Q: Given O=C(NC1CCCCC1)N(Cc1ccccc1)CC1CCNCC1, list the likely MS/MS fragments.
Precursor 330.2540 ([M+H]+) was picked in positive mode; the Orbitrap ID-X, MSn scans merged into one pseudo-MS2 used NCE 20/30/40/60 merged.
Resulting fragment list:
BIG PEAKS (>30%) | 98.0964
MID-SIZE PEAKS (5-30%) | 91.0541,205.1701,330.2541,231.1495,65.0385
SMALL PEAKS (<5%) | 70.0651,69.0698
